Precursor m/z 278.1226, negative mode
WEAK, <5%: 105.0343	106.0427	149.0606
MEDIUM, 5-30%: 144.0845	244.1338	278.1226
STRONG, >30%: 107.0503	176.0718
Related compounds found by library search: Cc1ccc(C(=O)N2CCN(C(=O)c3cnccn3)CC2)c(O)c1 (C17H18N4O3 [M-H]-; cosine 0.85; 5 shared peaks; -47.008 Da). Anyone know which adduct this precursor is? [M-H]-. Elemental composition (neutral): C15H21NO2S. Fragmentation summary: 244.1338 C15H18NO2-, 176.0718 C10H10NO2-, 149.0606 C9H9O2-, 144.0845 C7H14NS-, 107.0503 C7H7O-. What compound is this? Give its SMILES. Cc1ccc(O)c(C(=O)N2CCSC(C)(C)CC2)c1. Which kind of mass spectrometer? Bruker timsTOF Pro 2. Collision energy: stepped 20/40/60 eV. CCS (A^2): 166.7.
